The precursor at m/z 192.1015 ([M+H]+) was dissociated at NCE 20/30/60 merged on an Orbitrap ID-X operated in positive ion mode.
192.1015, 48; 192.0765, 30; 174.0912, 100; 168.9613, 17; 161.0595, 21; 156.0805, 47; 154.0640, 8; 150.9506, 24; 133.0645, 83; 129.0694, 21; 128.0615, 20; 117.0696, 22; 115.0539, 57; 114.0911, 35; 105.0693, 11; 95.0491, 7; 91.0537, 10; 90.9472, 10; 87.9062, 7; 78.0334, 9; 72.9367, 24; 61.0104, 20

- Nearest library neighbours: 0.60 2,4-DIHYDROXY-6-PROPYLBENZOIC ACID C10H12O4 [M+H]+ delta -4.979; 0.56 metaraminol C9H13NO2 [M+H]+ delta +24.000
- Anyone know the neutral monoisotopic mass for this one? 191.0946
- Suggest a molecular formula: C11H13NO2
- Which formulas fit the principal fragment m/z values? 174.0912 C11H12NO+; 161.0595 C10H9O2+; 156.0805 C11H10N+; 133.0645 C9H9O+; 129.0694 C10H9+; 128.0615 C10H8+; 117.0696 C9H9+; 115.0539 C9H7+
- Which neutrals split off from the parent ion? H2O (water) to 174.0912; CH5N (methylamine) to 161.0595; H4O2 (two waters) to 156.0805; C2H5NO2 (glycine) to 117.0696
- Moieties: carboxylic acid; secondary amine; benzene ring
- Give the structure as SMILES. C1CC(NC)(C(=O)O)c2ccccc21
- Putative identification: 1-(methylamino)-2,3-dihydro-1H-indene-1-carboxylic acid
